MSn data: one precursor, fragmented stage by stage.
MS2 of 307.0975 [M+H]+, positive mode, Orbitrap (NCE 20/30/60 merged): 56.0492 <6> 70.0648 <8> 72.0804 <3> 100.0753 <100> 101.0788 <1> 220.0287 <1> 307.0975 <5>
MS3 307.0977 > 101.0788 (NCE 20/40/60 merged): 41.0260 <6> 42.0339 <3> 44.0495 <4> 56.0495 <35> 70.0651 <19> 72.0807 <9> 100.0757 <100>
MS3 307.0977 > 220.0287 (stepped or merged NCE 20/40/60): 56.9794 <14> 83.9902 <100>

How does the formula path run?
C12H15N6O2S+ -(C4H9NO)-> C8H6N5OS+
formula	C12H14N6O2S
smiles	C1COCCN1Cc1nnc2sc(-c3cc(C)on3)nn12
